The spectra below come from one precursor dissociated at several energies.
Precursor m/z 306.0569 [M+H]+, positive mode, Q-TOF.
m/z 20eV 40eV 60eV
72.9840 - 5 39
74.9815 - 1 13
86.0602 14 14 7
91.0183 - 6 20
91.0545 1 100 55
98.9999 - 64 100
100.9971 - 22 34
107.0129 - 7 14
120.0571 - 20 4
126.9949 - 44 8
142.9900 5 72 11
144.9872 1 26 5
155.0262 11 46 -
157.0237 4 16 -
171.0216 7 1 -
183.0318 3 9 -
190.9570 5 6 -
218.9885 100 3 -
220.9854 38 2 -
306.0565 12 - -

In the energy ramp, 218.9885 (C8H8ClO3S+) starts as the base peak and 98.9999 (C5H4Cl+) ends as it.
{"fragments": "218.9885 C8H8ClO3S+; 155.0262 C8H8ClO+; 126.9949 C6H4ClO+; 98.9999 C5H4Cl+; 91.0545 C7H7+; 91.0183 C6H3O+; 86.0602 C4H8NO+", "formula": "C12H16ClNO4S", "smiles": "CCOc1cc(S(=O)(=O)N2CCOCC2)ccc1Cl", "name": "4-(4-chloro-3-ethoxybenzenesulfonyl)morpholine"}
